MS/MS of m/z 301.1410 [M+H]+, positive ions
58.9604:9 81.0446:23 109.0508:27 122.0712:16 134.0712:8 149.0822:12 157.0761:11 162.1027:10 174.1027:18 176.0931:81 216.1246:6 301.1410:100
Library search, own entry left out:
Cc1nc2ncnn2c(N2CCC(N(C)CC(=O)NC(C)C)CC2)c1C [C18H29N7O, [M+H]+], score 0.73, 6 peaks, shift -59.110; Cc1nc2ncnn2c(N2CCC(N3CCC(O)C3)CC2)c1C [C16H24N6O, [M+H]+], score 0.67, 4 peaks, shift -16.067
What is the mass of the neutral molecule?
300.1335
Which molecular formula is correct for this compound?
C14H16N6O2
State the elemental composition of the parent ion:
C14H17N6O2+
Lost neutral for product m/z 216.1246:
C3H3NO2
Any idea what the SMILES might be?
N1(C)C(=O)C2CN(c3c(C)c(C)nc4ncnn34)CC2C1=O
Instrument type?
Orbitrap ID-X
Which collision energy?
NCE 60%
